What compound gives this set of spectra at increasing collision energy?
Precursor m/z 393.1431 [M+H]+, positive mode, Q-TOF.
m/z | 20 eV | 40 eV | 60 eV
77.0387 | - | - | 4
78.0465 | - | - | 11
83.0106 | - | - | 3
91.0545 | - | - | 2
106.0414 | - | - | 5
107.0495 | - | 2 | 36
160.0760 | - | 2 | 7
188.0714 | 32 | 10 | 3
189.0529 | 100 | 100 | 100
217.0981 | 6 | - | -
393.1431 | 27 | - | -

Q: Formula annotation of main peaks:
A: 189.0529 C9H8F3O+, 107.0495 C7H7O+, 78.0465 C6H6+
Q: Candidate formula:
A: C20H19F3N2O3
Q: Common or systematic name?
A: 3-(2-oxopyrrolidin-1-yl)-N-{[4-(2,2,2-trifluoroethoxy)phenyl]methyl}benzamide
Q: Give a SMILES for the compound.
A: O=C(NCc1ccc(OCC(F)(F)F)cc1)c1cccc(N2CCCC2=O)c1
